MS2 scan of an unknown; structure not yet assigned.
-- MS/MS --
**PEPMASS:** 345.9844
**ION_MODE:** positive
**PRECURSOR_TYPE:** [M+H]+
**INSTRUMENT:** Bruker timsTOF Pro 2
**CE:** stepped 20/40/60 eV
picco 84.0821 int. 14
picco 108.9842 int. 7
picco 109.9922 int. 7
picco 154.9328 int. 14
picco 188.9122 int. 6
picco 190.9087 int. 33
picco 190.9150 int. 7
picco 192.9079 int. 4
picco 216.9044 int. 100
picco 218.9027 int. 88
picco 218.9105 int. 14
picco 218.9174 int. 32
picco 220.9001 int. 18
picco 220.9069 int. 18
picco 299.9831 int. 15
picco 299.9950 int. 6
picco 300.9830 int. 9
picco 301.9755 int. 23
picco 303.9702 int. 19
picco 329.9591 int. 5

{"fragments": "216.9044 C7H3BrClO+; 188.9122 C6H3BrCl+; 109.9922 C6H3Cl+; 108.9842 C6H2Cl+; 84.0821 C5H10N+", "formula": "C13H13BrClNO3", "smiles": "C1CCC(NC(=O)c2cc(Cl)ccc2Br)(C(=O)O)C1", "name": "1-(2-bromo-5-chlorobenzamido)cyclopentane-1-carboxylic acid"}
